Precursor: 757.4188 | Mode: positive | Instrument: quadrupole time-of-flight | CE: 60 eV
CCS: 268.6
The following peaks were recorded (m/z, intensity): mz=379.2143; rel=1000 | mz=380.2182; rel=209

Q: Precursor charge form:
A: [2M+H]+
Q: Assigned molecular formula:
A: C22H26N4O2
